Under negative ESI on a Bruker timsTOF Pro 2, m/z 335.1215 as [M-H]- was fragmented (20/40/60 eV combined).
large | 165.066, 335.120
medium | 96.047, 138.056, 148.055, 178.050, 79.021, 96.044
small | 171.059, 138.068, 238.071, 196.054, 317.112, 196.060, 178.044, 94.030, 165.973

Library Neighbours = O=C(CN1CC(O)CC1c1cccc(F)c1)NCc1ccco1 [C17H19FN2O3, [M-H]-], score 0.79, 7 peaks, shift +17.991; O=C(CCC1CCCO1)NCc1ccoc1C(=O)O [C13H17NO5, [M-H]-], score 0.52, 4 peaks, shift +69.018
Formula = C17H18F2N2O3
Groups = amide, alcohol, tertiary amine, benzene ring, pyrrolidine, furan, aryl fluoride
Smiles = O=C(CN1CC(O)CC1c1ccc(F)c(F)c1)NCc1ccco1
